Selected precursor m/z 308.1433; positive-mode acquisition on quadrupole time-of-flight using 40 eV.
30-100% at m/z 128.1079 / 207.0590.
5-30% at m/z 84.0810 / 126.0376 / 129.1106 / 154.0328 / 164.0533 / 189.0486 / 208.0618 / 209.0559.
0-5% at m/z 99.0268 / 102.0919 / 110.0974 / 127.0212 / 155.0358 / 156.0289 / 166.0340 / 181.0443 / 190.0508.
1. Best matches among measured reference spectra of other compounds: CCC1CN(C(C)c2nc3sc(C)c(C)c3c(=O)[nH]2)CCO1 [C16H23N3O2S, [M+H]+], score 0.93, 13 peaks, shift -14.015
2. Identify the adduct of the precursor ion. [M+H]+
3. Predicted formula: C15H21N3O2S
4. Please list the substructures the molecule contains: alcohol, tertiary amine, piperidine, thiophene, pyrimidine
5. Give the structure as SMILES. Cc1sc2nc(C(C)N3CCCC(O)C3)[nH]c(=O)c2c1C
